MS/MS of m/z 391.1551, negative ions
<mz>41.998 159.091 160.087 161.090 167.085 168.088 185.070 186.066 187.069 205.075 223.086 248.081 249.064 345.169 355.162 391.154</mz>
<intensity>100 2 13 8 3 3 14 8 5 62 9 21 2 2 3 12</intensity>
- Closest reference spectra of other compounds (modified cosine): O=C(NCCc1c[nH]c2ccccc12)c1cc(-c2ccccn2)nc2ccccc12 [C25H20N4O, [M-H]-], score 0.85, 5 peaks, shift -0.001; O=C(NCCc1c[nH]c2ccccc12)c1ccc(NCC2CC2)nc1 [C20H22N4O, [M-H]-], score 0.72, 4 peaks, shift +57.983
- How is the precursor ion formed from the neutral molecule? [M-H]-
- MONOISOTOPIC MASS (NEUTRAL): 392.1637
- Anyone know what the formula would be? C25H20N4O
- Main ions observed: 248.081 C15H10N3O-; 205.075 C14H9N2-; 185.070 C11H9N2O-; 41.998 CNO-
- Diagnostic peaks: 41.998 = cyanate
- Which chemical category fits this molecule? Quinoline carboxamides
- Groups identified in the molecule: amide, benzene ring, pyridine, indole
- What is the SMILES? O=C(NCCc1c[nH]c2ccccc12)c1cc(-c2cccnc2)nc2ccccc12
- MS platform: Orbitrap ID-X
- Energy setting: NCE 30%
